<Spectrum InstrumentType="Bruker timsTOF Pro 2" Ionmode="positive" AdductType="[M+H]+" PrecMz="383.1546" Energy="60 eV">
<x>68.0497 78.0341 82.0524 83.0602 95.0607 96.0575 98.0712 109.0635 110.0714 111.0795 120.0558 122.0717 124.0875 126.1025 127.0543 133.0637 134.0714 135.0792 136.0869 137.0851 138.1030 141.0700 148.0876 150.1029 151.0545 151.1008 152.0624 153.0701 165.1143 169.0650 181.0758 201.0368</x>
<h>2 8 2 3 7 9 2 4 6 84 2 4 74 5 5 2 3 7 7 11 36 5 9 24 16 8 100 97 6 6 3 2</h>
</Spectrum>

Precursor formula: C20H23N4O2S+. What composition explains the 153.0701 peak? C12H9+. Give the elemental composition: C20H22N4O2S. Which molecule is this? N-{2-ethyl-5H,6H,7H,8H-[1,2,4]triazolo[1,5-a]pyridin-6-yl}-[1,1'-biphenyl]-4-sulfonamide. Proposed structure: CCc1nc2n(n1)CC(NS(=O)(=O)c1ccc(-c3ccccc3)cc1)CC2.
